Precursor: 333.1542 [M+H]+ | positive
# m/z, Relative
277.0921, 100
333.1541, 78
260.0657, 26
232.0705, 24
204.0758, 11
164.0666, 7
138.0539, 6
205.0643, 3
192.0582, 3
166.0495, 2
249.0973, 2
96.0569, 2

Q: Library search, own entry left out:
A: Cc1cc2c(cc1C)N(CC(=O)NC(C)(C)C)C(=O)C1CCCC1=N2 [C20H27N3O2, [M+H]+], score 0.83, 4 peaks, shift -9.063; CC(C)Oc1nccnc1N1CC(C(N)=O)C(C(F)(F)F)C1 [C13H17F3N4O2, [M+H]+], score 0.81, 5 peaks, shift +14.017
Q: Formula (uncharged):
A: C14H19F3N4O2
Q: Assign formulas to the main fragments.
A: 277.0921 C10H12F3N4O2+; 260.0657 C10H9F3N3O2+; 232.0705 C9H9F3N3O+; 204.0758 C10H10N3O2+
Q: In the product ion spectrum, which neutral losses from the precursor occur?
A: C4H8 (butene) to 277.0921
Q: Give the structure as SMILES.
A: C1(C(F)(F)F)CN(c2cncc(OCC(C)C)n2)CC1C(N)=O
Q: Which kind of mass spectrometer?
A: Bruker timsTOF Pro 2
Q: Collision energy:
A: 20/40/60 eV combined
Q: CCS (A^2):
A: 178.4
